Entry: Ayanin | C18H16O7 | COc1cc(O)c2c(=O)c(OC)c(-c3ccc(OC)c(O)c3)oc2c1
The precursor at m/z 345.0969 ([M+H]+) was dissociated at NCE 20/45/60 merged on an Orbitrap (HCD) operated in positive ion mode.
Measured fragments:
**30-100%** 315.0498 [C16H11O7+] / 330.0734 [C17H14O7+] / 345.0964 [C18H17O7+]
**5-30%** 231.0652 / 259.0600 / 287.0550 [C15H11O6+]
**0-5%** 203.0702 / 329.0656 [C17H13O7+]
